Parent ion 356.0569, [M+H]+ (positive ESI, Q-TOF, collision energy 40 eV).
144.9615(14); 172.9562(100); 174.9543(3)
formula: C15H15Cl2N3O3
fragments: 172.9562 C7H3Cl2O+; 144.9615 C6H3Cl2+
name: 5-[(2R,4S)-1-(3,5-dichlorobenzoyl)-4-methoxypyrrolidin-2-yl]-3-methyl-1,2,4-oxadiazole
smiles: COC1CC(c2nc(C)no2)N(C(=O)c2cc(Cl)cc(Cl)c2)C1
